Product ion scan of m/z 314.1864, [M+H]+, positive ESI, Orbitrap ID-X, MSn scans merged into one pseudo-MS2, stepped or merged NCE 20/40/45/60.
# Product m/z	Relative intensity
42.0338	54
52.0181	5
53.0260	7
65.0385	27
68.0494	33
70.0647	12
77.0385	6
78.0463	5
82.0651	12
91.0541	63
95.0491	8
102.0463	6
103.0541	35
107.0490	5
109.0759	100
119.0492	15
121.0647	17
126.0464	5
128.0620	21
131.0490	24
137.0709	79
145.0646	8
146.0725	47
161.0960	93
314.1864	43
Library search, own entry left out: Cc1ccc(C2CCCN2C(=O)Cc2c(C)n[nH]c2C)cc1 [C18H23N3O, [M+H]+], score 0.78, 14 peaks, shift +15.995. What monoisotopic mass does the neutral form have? 313.1790. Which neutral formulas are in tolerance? C18H23N3O2 (+0.3 ppm), C10H25ClFN7O (-0.6 ppm), C10H27N5O4S (+2.4 ppm), C15H24FN3O3 (-3.3 ppm), C16H28NO3P (-5.0 ppm); 13 CHNOPSFCl formulas within 5 ppm. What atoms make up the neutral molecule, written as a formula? C18H23N3O2. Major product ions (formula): 161.0960 C11H13O+, 137.0709 C7H9N2O+, 109.0759 C6H9N2+, 91.0541 C7H7+, 42.0338 C2H4N+. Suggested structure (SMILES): n1[nH]c(C)c(CC(=O)N2CCCC2c2ccc(OC)cc2)c1C.
